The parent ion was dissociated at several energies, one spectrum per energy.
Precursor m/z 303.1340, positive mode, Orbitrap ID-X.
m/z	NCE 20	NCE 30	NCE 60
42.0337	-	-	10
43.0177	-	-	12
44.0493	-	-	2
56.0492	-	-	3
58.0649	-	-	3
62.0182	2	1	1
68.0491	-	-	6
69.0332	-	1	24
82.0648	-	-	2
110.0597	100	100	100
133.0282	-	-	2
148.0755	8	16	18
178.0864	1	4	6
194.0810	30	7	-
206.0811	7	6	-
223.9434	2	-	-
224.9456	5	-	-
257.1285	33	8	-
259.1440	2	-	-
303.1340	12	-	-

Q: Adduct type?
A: [M+H]+
Q: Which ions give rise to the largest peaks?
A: 257.1285 C15H17N2O2+; 194.0810 C10H12NO3+; 148.0755 C9H10NO+; 110.0597 C6H8NO+; 43.0177 C2H3O+; 42.0337 C2H4N+
Q: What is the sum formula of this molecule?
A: C16H18N2O4
Q: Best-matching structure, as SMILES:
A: Cc1nc(CN2CCOc3ccccc3C2C(=O)O)oc1C
Q: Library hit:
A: 4-[(4,5-dimethyl-1,3-oxazol-2-yl)methyl]-2,3,4,5-tetrahydro-1,4-benzoxazepine-5-carboxylic acid
